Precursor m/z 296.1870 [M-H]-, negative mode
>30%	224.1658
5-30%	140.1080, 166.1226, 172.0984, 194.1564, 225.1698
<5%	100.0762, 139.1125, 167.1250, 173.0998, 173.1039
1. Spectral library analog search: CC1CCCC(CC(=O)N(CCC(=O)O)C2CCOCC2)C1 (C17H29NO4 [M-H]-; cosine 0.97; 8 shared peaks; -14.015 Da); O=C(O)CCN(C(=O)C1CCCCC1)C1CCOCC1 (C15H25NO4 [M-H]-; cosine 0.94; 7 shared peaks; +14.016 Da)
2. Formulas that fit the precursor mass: C16H27NO4 (+0.9 ppm), C11H28ClN5O2 (+3.8 ppm), C9H24FN7O3 (+6.1 ppm), C14H26F3NO2 (+9.1 ppm), C12H23N7O2 (+9.9 ppm); 13 CHNOPSFCl formulas within 10 ppm
3. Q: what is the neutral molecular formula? C16H27NO4
4. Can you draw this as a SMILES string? O=C(O)CCN(C(=O)CC1CCCCC1)C1CCOCC1
5. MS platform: Bruker timsTOF Pro 2
6. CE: 40 eV
7. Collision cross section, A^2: 189.0
